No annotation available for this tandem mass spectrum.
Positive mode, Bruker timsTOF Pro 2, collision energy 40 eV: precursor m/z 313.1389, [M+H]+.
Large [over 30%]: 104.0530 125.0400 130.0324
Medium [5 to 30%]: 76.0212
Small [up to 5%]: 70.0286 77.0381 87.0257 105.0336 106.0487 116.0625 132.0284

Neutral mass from [M+H]+: 313.1389 - 1.0073 = 312.1316 Da.
39 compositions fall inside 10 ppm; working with C15H21FN2O2S (+2.7 ppm; RDBE 6).
Diagnostic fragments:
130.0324 C5H8NOS+, loss of C10H14FNO
125.0400 C7H6FO+, loss of C8H16N2OS
105.0336 C7H5O+, loss of C8H17FN2OS
104.0530 C4H10NS+, loss of C11H12FNO2
87.0257 C4H7S+, loss of C11H15FN2O2
77.0381 C6H5+, loss of C9H17FN2O2S; phenyl
76.0212 C2H6NS+, loss of C13H16FNO2
Fragment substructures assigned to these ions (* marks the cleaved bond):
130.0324 *C(=O)N1CCSCC1
125.0400 *Cc1ccc(O*)c(F)c1
104.0530 *N1CCSCC1
87.0257 *CCSCC*
Annotated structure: N-{[3-fluoro-4-(propan-2-yloxy)phenyl]methyl}thiomorpholine-4-carboxamide (C15H21FN2O2S), CC(C)Oc1ccc(CNC(=O)N2CCSCC2)cc1F
